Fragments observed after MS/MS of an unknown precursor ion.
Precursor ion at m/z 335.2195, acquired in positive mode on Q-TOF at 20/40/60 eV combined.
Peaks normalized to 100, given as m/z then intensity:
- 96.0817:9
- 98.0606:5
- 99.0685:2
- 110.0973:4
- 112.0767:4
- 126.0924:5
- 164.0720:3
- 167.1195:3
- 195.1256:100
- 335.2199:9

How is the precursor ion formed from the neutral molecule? [M+H]+
Molecular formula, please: C16H26N6O2
Elucidated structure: CC(C)CCc1noc(CN2CCCC(O)(Cn3ccnn3)C2)n1
